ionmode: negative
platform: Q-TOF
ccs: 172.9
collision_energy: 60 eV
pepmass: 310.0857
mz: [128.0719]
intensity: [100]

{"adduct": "[M-H]-", "neutral_mass": "311.0924", "formula": "C15H18ClNO4", "fragments": "128.0719 C6H10NO2-", "groups": "carboxylic acid; amide; methoxy; benzene ring; aryl chloride", "smiles": "COc1ccc(Cl)cc1CC(=O)NC1(C(=O)O)CCCC1"}
